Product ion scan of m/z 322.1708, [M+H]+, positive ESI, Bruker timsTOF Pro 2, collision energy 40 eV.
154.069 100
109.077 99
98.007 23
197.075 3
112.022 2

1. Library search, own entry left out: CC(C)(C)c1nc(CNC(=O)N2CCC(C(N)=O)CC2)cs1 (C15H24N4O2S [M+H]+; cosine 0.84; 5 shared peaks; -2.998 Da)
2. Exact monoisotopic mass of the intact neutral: 321.1623
3. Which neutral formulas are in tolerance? C14H28ClN3OS (-2.0 ppm), C9H22F3N5O4 (+3.5 ppm), C15H23N5OS (+3.7 ppm), C19H25ClFN (-7.6 ppm); 26 CHNOPSFCl formulas within 10 ppm
4. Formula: C15H23N5OS
5. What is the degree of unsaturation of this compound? 7
6. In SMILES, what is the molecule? CCc1cc(CNC(=O)NCc2csc(C(C)(C)C)n2)[nH]n1
